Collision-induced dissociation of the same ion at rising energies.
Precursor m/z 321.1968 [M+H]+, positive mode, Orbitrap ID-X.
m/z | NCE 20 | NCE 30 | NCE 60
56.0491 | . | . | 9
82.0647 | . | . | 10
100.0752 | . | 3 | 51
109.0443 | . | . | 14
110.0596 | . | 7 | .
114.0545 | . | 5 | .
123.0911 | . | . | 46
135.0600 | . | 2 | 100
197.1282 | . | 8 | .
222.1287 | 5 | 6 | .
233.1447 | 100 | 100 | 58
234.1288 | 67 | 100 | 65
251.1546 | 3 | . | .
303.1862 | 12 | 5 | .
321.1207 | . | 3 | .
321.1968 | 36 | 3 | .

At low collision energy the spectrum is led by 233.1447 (C14H18FN2+); at high energy, 135.0600 (C9H8F+) takes over.
Fragments: 303.1862 C18H24FN2O+, 234.1288 C14H17FNO+, 233.1447 C14H18FN2+, 135.0600 C9H8F+, 123.0911 C7H11N2+, 109.0443 C7H6F+, 100.0752 C5H10NO+, 82.0647 C5H8N+
Formula: C18H25FN2O2
Smiles: CC(C)C(=O)NCC(Cc1cccc(F)c1)N1CCCCC1=O
